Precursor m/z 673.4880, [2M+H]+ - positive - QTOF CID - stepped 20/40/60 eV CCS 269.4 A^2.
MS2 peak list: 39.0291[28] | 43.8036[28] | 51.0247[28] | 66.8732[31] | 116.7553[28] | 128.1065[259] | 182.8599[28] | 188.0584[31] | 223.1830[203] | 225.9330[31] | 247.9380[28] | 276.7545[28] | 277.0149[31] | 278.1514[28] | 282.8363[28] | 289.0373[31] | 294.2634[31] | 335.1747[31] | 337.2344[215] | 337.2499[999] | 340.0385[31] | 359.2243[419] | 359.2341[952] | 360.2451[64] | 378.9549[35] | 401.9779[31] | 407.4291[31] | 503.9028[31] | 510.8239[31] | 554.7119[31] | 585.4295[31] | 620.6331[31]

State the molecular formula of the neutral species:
C19H32N2O3
Precursor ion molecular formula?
C38H65N4O6+
For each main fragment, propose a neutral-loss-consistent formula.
337.2499 C19H33N2O3+, 128.1065 C7H14NO+
Structural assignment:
CC1(C(=O)NCC2(CNC(=O)C3(C)CCC3)CCOCC2)CCC1
